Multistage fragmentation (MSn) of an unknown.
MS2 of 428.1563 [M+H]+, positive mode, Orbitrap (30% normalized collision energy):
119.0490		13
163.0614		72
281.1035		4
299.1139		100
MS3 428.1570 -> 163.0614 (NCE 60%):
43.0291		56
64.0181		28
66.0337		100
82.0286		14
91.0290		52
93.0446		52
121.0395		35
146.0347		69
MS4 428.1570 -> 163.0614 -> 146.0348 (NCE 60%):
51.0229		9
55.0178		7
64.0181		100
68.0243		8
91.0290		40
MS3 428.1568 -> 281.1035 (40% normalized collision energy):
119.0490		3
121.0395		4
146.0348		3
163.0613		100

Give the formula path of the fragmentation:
C20H22N5O6+ -(C13H15NO5)-> C7H7N4O+ -(H3N)-> C7H4N3O+
C20H22N5O6+ -(C5H9NO4)-> C15H13N4O2+
formula: C20H21N5O6
smiles: NC1=NC(=O)C2C(CCc3ccc(C(=O)NC(CCC(=O)O)C(=O)O)cc3)=CN=C2N1
name: Pemetrexed (disodium hemipenta
